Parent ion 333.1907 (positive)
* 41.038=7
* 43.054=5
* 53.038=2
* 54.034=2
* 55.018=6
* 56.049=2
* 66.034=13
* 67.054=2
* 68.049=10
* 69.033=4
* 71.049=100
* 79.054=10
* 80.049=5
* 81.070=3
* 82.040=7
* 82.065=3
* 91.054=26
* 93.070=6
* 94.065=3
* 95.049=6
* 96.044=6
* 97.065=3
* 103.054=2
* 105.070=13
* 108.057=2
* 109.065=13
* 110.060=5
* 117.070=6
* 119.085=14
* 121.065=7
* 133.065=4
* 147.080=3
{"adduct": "[M+H]+", "neutral_mass": "332.1848", "formula": "C17H24N4O3", "precursor_ion": "C17H25N4O3+", "fragments": "119.085 C9H11+, 109.065 C7H9O+, 105.070 C8H9+, 91.054 C7H7+, 71.049 C4H7O+", "groups": "alcohol, primary amine, benzene ring", "smiles": "Cc1ccccc1OCC(O)Cn1cc(C(N)C2CCCO2)nn1", "instrument": "Orbitrap ID-X", "collision_energy": "60% (normalized)"}
